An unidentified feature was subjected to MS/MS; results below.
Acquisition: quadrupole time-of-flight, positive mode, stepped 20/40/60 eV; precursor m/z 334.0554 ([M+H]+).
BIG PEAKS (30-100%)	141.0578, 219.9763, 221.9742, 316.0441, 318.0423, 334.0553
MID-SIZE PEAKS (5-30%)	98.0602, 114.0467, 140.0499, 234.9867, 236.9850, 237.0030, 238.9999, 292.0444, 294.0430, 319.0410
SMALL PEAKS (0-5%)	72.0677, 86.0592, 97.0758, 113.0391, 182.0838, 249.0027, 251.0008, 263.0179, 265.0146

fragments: 316.0441 C15H15BrN3+; 219.9763 C10H7BrN+; 141.0578 C10H7N+; 140.0499 C10H6N+; 98.0602 C5H8NO+
neutral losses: H2O (water) to 316.0441
formula: C15H16BrN3O
rdbe: 9
groups: lactam; tertiary amine; benzene ring; pyridine; aryl bromide
smiles: O=C1CCN(Cc2cc(Br)cc3cccnc23)CCN1
name: 1-[(6-bromoquinolin-8-yl)methyl]-1,4-diazepan-5-one
